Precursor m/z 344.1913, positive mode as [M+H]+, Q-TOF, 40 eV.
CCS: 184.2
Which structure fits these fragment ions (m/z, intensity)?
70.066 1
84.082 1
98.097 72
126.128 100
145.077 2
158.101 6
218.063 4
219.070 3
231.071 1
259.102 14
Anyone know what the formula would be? C18H25N5S. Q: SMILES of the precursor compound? C=CCn1c(SCCCN2CCCCC2)nnc1-c1cccnc1.
